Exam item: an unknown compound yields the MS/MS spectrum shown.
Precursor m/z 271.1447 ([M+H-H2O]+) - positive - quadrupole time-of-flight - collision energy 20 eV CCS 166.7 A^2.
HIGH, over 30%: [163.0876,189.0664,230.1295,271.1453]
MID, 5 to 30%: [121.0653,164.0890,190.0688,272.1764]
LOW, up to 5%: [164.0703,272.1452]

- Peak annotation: 189.0664 C10H9N2O2+; 163.0876 C9H11N2O+; 121.0653 C8H9O+
- Best-fit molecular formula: C16H20N2O3
- Degrees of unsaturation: 8
- Structure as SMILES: COc1ccc(Cc2noc(CC3(O)CCCC3)n2)cc1
